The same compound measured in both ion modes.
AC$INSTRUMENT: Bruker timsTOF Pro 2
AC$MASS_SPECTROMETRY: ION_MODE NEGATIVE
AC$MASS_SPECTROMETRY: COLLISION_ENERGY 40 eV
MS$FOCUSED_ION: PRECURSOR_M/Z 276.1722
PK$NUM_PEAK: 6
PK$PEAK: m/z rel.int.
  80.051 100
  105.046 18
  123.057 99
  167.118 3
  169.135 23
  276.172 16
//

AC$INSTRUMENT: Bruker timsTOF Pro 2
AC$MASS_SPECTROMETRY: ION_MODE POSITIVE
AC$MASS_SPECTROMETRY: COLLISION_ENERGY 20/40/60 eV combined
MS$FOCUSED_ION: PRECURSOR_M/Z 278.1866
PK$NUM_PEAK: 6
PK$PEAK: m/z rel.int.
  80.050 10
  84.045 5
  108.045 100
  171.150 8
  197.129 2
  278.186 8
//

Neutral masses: 277.1795 from 276.1722 as [M-H]-; 277.1793 from 278.1866 as [M+H]+.
{"formula": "C15H23N3O2", "fragments": "from the [M+H]+ precursor, 171.150 C9H19N2O+, 108.045 C6H6NO+, 84.045 C4H6NO+, 80.050 C5H6N+", "smiles": "Cc1cc[nH]c1C(=O)NC1CCC(=O)NC1C(C)(C)C", "name": "N-[(2S,3R)-2-tert-butyl-6-oxopiperidin-3-yl]-3-methyl-1H-pyrrole-2-carboxamide"}
